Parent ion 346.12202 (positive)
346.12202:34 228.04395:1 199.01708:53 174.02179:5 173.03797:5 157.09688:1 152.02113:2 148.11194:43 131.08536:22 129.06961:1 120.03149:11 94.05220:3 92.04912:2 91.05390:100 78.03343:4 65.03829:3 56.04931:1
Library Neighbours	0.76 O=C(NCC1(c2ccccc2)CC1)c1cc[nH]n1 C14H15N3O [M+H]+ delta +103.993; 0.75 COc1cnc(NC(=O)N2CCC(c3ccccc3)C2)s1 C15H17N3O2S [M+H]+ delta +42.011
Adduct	[M+H]+
Neutral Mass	345.1147
Formula	C17H19N3O3S
Rdbe	10
Smiles	CC1(c2ccccc2)CN(C(=O)Nc2ccc(S(C)(=O)=O)cn2)C1
Instrument	Orbitrap ID-X
Collision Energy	stepped or merged NCE 20/30/60
